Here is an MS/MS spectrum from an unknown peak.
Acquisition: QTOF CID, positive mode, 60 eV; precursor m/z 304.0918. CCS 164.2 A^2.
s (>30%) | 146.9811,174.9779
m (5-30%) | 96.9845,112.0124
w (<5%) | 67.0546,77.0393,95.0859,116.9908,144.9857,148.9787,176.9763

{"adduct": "[M+H]+", "neutral_mass": "303.0838", "precursor_ion": "C14H17ClF2NO2+", "formula": "C14H16ClF2NO2", "groups": "amide, alcohol, benzene ring, pyrrolidine, aryl fluoride, aryl chloride", "smiles": "CC(O)CC1CCCN1C(=O)c1cc(F)c(Cl)cc1F"}
